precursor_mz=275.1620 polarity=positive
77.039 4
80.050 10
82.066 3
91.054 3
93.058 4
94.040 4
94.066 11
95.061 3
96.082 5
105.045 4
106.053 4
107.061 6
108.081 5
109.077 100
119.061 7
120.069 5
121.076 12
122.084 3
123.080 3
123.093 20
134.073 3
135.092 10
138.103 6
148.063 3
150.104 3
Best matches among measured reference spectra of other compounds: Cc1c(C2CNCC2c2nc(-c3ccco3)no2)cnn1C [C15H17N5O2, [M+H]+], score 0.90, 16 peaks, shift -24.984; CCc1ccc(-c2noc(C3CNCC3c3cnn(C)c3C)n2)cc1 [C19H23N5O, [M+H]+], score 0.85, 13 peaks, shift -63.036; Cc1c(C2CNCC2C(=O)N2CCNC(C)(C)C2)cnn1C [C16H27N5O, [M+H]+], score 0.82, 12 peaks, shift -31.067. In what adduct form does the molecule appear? [M+H]+. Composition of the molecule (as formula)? C13H18N6O. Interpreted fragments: 123.093 C7H11N2+; 121.076 C7H9N2+; 109.077 C6H9N2+; 94.066 C6H8N+; 80.050 C5H6N+. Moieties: amide, secondary amine, pyrrolidine, pyrazole. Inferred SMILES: Cc1c(C2CNCC2C(=O)Nc2cn[nH]c2)cnn1C. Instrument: Bruker timsTOF Pro 2. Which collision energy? 60 eV.
